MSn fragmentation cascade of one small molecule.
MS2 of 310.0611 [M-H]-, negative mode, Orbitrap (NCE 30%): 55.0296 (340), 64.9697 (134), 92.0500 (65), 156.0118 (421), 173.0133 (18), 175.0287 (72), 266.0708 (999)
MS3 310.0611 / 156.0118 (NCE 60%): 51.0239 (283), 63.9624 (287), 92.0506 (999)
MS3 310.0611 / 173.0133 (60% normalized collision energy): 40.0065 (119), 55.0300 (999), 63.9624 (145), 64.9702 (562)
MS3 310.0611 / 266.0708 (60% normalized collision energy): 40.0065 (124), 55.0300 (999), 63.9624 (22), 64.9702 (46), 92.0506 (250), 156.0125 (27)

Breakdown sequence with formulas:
C11H12N5O4S-, minus C5H6N4O2 gives C6H6NO2S-
C11H12N5O4S-, minus C7H7NO2 gives C4H5N4O2S-
C11H12N5O4S-, minus CO2 gives C10H12N5O2S-
Formula	C11H13N5O4S
Smiles	Cc1ncc(S(=O)(=O)NCc2nncn2C)cc1C(=O)O
